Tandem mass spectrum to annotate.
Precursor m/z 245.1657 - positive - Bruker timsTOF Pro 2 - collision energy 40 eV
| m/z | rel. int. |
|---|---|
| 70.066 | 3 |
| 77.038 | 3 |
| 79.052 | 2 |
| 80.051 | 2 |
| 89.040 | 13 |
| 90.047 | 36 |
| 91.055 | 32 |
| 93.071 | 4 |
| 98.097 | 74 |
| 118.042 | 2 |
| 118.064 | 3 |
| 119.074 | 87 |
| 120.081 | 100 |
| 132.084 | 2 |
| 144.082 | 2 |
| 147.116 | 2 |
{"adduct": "[M+H-H2O]+", "neutral_mass": "262.1681", "precursor_ion": "C15H21N2O+", "fragments": "120.081 C8H10N+, 119.074 C8H9N+, 98.097 C6H12N+, 91.055 C7H7+, 90.047 C7H6+", "diagnostic_ions": "91.055 = benzyl/tropylium; 77.038 = phenyl", "formula": "C15H22N2O2", "rdbe": "6", "groups": "amide, alcohol, aniline nitrogen, benzene ring", "smiles": "c1cc(CO)cc(NCC(=O)N2CCCCCC2)c1"}
